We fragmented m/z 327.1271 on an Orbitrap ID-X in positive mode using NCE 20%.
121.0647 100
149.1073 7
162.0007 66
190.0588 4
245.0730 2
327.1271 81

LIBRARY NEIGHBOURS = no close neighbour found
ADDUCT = [M+H]+
CANDIDATE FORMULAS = C17H18N4OS (-0.9 ppm), C9H22N6O3S2 (+1.1 ppm), C11H21Cl2FN6 (+2.9 ppm), C12H18F4N4S (+3.0 ppm), C8H18F4N4O5 (-4.6 ppm); 26 CHNOPSFCl formulas within 5 ppm
FORMULA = C17H18N4OS
FRAGMENTS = 162.0007 C8H4NOS+; 149.1073 C9H13N2+
SMILES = Cn1cc(C2CCCN(C(=O)c3ccc4ncsc4c3)C2)cn1
